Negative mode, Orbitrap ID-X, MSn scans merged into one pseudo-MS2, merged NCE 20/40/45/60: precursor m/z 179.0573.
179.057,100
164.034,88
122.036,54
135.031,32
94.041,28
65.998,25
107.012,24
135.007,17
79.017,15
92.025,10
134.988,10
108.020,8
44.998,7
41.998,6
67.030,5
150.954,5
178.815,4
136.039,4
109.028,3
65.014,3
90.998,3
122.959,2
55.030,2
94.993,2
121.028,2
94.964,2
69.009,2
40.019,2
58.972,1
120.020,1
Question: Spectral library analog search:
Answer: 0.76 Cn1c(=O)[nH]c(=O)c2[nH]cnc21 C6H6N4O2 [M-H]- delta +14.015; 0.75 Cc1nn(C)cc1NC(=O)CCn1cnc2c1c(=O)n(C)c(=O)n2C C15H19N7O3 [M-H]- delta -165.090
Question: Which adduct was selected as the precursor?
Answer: [M-H]-
Question: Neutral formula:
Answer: C7H8N4O2
Question: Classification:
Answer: Organoheterocyclic compounds > Imidazopyrimidines > Purines and purine derivatives
Question: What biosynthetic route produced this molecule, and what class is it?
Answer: Alkaloids > Pseudoalkaloids > Purine alkaloids
Question: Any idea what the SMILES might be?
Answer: c1(=O)n(C)c(=O)c2[nH]cnc2n1C
Question: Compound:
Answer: theophylline
Question: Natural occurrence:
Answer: Paullinia cupana, Ilex paraguariensis, Theobroma cacao, Camellia sinensis and others
